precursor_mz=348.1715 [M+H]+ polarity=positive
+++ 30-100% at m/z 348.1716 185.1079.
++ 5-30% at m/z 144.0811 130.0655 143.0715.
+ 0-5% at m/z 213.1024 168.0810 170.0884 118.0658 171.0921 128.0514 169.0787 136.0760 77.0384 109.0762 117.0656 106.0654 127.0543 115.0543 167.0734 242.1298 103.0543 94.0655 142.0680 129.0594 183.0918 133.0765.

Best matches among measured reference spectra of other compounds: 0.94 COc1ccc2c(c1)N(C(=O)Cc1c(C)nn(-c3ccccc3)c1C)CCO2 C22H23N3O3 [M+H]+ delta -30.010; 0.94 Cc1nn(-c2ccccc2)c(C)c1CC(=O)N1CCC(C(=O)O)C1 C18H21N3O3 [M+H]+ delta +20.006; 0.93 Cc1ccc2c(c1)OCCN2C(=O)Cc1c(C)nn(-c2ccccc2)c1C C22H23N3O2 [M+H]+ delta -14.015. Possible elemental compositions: C18H22FN3O3 (-0.9 ppm), C21H21N3O2 (+2.4 ppm), C13H22F5N3O2 (+2.9 ppm), C9H27FN7O2PS (-7.6 ppm), C13H28ClF2N3OS (+9.4 ppm); 52 CHNOPSFCl formulas within 10 ppm. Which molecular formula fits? C21H21N3O2. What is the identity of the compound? 1-(3,4-dihydro-2H-1,4-benzoxazin-4-yl)-2-(3,5-dimethyl-1-phenyl-1H-pyrazol-4-yl)ethan-1-one. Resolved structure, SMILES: Cc1nn(-c2ccccc2)c(C)c1CC(=O)N1CCOc2ccccc21. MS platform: Bruker timsTOF Pro 2. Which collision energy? 20/40/60 eV combined. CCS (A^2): 186.5.
